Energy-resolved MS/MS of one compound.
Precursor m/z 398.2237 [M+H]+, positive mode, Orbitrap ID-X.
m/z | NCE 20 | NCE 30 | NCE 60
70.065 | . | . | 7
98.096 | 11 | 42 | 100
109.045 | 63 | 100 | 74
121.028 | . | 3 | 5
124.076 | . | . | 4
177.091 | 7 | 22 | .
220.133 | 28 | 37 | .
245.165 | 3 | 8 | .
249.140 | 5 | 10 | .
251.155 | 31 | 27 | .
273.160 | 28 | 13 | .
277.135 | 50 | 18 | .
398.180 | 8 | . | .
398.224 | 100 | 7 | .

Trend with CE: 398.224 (C23H29FN3O2+) dominant early, 98.096 (C6H12N+) dominant late.
FORMULA: C23H28FN3O2
SMILES: CC1(C(=O)NCc2ccc(F)cc2)CCCN(C(=O)NCCc2ccccc2)C1
NAME: N3-[(4-FLUOROPHENYL)METHYL]-3-METHYL-N1-(2-PHENYLETHYL)PIPERIDINE-1,3-DICARBOXAMIDE
